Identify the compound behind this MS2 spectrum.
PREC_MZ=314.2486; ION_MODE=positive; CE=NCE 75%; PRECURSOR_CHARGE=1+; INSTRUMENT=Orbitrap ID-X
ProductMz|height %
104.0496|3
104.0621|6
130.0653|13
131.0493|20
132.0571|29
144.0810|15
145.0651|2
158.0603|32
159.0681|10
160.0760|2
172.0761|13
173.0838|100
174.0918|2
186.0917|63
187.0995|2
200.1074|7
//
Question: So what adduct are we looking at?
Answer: [M+H]+
Question: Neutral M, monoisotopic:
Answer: 313.2406
Question: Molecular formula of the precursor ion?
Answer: C21H32NO+
Question: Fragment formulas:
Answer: 186.0917 C12H12NO+; 173.0838 C11H11NO+; 172.0761 C11H10NO+; 158.0603 C10H8NO+; 144.0810 C10H10N+
Question: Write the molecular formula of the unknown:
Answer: C21H31NO
Question: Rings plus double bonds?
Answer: 7
Question: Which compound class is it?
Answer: Quinolines and derivatives / Quinolones and derivatives
Question: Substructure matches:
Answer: benzene ring; pyridine; long alkyl chain
Question: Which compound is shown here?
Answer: 1-Methyl-2-undecylquinolin-4(1H)-one
Question: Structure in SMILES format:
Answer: CCCCCCCCCCCc1cc(=O)c2ccccc2n1C
Question: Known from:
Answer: Tetradium ruticarpum
